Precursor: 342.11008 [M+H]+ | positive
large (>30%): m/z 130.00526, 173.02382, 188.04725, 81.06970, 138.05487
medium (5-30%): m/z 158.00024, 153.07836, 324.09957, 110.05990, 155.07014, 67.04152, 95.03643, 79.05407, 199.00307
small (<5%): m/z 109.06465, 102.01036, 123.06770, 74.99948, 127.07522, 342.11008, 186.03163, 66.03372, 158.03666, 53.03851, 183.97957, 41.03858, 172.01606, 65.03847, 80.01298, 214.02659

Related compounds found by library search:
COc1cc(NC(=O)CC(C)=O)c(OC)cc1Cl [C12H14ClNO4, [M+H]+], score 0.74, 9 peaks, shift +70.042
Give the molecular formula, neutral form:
C16H20ClNO5
Major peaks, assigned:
188.04725 C8H11ClNO2+, 173.02382 C10H5O3+, 153.07836 C8H11NO2+, 138.05487 C7H8NO2+, 81.06970 C6H9+
RDBE:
7
Resolved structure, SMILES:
COc1cc(NC(=O)C2CCCCC2C(=O)O)c(OC)cc1Cl
Q: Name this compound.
2-[(4-chloro-2,5-dimethoxyphenyl)carbamoyl]cyclohexanecarboxylic acid
Instrument:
Orbitrap ID-X, MSn scans merged into one pseudo-MS2
Which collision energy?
NCE 15/20/40/60 merged
